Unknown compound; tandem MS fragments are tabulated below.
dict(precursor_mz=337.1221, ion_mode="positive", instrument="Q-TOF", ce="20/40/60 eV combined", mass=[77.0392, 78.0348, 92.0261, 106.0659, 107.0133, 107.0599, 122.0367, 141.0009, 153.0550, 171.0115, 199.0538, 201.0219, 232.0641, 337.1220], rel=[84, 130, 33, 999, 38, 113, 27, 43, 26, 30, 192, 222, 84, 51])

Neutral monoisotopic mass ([M+H]+): 337.1221 - 1.0073 = 336.1148 Da
At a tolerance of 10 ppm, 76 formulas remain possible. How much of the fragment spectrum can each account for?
C14H14F2N6O2 +0.6 ppm, 100%
C9H20N8O2S2 -0.7 ppm, 100%
C16H20N2O4S +1.3 ppm, 100%
Although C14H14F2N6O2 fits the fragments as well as C16H20N2O4S does, the formula is C16H20N2O4S (+1.3 ppm, RDBE 8).
The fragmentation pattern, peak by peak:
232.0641 C9H14NO4S+, loss of C7H7N
201.0219 C8H9O4S+, loss of C8H12N2
199.0538 C8H11N2O2S+, loss of C8H10O2
141.0009 C6H5O2S+, loss of C10H16N2O2
106.0659 C7H8N+, loss of C9H13NO4S
92.0261 C6H4O+, loss of C10H17N2O3S
78.0348 C5H4N+, loss of C11H17NO4S
77.0392 C6H5+, loss of C10H16N2O4S; phenyl
Formula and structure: C16H20N2O4S; COc1cccc(OC)c1S(=O)(=O)N(C)C(C)c1ccccn1
